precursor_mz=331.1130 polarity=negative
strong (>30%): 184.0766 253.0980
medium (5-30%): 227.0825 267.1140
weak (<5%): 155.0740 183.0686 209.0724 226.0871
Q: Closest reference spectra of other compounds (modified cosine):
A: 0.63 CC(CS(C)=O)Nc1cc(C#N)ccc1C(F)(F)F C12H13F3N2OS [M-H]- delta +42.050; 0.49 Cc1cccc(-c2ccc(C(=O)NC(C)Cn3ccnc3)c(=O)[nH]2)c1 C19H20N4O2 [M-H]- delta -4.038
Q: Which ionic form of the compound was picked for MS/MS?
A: [M-H]-
Q: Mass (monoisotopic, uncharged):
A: 332.1195
Q: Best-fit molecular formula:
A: C17H20N2O3S
Q: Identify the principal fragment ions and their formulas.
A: 267.1140 C16H15N2O2-; 253.0980 C15H13N2O2-; 184.0766 C12H10NO-
Q: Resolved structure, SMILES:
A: Cc1[nH]c(=O)c(C(=O)NC(C)C[S+](C)[O-])cc1-c1ccccc1
Q: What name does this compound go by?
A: N-(1-methanesulfinylpropan-2-yl)-6-methyl-2-oxo-5-phenyl-1,2-dihydropyridine-3-carboxamide
Q: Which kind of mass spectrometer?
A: Bruker timsTOF Pro 2
Q: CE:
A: 40 eV
Q: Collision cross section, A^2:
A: 186.3
